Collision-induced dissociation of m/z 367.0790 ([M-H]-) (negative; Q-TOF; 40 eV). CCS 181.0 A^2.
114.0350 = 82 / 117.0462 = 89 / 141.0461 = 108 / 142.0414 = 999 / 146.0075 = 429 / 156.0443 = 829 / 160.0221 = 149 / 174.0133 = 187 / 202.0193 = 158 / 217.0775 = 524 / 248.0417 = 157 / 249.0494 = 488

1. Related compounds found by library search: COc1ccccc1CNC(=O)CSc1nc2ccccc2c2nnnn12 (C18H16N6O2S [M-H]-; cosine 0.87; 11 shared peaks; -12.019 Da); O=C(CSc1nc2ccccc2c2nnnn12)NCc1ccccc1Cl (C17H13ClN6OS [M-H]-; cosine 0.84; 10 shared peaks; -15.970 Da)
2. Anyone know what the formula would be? C17H13FN6OS
3. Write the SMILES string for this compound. O=C(CSc1nc2ccccc2c2nnnn12)NCc1ccccc1F
4. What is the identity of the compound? N-[(2-fluorophenyl)methyl]-2-{[1,2,3,4]tetrazolo[1,5-c]quinazolin-5-ylsulfanyl}acetamide
